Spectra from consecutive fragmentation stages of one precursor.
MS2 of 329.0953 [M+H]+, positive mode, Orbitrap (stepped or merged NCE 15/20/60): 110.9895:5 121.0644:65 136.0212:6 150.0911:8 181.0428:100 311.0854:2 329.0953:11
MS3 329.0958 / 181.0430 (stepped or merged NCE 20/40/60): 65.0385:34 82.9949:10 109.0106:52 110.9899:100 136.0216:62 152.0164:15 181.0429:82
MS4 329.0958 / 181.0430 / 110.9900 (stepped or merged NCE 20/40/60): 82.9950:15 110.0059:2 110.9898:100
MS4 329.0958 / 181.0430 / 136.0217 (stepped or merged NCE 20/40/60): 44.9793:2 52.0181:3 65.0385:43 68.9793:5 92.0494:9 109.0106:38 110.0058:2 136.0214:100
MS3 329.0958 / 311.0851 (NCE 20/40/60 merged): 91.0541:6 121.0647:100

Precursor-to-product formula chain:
C17H17N2O3S+, minus C9H8O2 gives C8H9N2OS+, minus CH3NO gives C7H6NS+
C17H17N2O3S+, minus H2O gives C17H15N2O2S+
Question: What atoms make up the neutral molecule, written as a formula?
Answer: C17H16N2O3S
Question: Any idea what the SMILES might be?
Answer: COc1ccc(CC(=O)NCc2cc(-c3cccs3)on2)cc1
